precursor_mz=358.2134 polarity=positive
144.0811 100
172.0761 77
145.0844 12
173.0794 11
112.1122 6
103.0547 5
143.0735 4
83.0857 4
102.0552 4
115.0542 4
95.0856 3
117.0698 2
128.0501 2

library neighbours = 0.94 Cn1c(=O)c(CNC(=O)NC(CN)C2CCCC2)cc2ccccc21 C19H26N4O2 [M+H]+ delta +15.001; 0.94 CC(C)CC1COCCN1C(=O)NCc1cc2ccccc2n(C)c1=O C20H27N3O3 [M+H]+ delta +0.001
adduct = [M+H]+
formula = C20H27N3O3
name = 4-methoxy-4-methyl-N-[(1-methyl-2-oxo-1,2-dihydroquinolin-3-yl)methyl]azepane-1-carboxamide
smiles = COC1(C)CCCN(C(=O)NCc2cc3ccccc3n(C)c2=O)CC1
instrument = Bruker timsTOF Pro 2
collision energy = 60 eV
ccs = 187.2
